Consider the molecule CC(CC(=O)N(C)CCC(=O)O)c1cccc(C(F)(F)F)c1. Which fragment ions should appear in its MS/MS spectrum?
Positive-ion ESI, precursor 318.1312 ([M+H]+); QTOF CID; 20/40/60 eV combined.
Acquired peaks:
86.0605/148 (C4H8NO+)|104.0709/946 (C4H10NO2+)|109.0452/40 (C7H6F+)|127.0358/31 (C7H5F2+)|133.0456/682|153.0519/524|159.0424/432 (C8H6F3+)|173.0581/1000 (C9H8F3+)|187.0736/87 (C10H10F3+)|215.0687/40 (C11H10F3O+)|258.1115/69 (C15H16NO3+)|300.1219/579 (C15H17F3NO2+)|318.1319/233 (C15H19F3NO3+)
Collision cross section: 162.7
